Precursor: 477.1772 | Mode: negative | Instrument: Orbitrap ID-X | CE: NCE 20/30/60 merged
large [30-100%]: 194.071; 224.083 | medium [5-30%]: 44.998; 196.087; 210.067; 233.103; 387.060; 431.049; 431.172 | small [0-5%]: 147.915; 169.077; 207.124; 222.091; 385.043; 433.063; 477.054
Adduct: [M+HCOO]-
Fragments: 431.172 C24H23N4O4-; 224.083 C13H10N3O-; 222.091 C13H10N4-; 210.067 C12H8N3O-; 196.087 C12H10N3-; 194.071 C12H8N3-
Neutral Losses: CH2O2 (formic acid from the adduct) to 431.172
Formula: C24H24N4O4
Rdbe: 15
Groups: amide; methoxy; benzene ring; pyridine; imidazole
Name: N-[1-(3,4-DIMETHOXYPHENYL)ETHYL]-2-{2-OXO-3-PHENYL-1H,2H,3H-IMIDAZO[4,5-B]PYRIDIN-1-YL}ACETAMIDE
Smiles: COc1ccc(C(C)NC(=O)Cn2c(=O)n(-c3ccccc3)c3ncccc32)cc1OC
